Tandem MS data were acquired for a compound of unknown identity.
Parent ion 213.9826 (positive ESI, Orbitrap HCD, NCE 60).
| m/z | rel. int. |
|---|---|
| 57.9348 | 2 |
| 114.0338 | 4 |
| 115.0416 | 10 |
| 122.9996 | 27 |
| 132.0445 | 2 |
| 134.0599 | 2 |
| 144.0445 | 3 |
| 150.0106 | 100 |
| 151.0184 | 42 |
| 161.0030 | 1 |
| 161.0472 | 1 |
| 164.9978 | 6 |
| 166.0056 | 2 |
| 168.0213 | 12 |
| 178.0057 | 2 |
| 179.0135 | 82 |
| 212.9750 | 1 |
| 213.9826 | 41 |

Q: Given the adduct [M+H]+, what is the neutral mass? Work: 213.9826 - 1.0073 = 212.9753 Da.
7 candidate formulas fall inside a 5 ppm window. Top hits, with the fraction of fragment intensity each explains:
C4H2ClF2N3O3 +0.2 ppm, 40%
C9H5Cl2NO +2.4 ppm, 94%
C8H5ClNO2P +3.2 ppm, 93%
C6H4N3O2PS -4.0 ppm, 9%
m/z 144.0445 fits C9H5Cl2NO (as C9H6NO+) and rules out C8H5ClNO2P.
The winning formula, C9H5Cl2NO, shows a +2.4 ppm deviation and RDBE 7.
Explaining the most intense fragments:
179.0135 C9H6ClNO+, loss of a chlorine radical (Cl)
151.0184 C8H6ClN+, loss of CClO
150.0106 C8H5ClN+, loss of CHClO
144.0445 C9H6NO+, loss of Cl2
115.0416 C8H5N+, loss of CHCl2O
114.0338 C8H4N+, loss of CH2Cl2O
Pieces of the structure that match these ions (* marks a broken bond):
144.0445 *c1cc(*)c2cccnc2c1O
What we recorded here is chloroxine, with formula C9H5Cl2NO and SMILES Clc1cc(Cl)c2cccnc2c1O.
Molecule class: Haloquinolines
